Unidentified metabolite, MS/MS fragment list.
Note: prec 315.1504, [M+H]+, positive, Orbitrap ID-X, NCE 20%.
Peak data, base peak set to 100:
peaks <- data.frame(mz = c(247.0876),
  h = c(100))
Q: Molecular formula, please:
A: C18H19FN2O2
Q: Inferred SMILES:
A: O=C(NCc1ccc(F)cc1)c1ccnc(OC2CCCC2)c1
